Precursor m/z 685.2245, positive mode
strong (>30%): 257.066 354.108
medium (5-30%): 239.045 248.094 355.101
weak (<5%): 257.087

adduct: [2M+Na]+
formula: C16H17N3O5
smiles: C1CN(C(=O)c2ccccc2OCc2noc(C)n2)CC1C(=O)O
instrument: Bruker timsTOF Pro 2
collision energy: 60 eV
ccs: 239.7
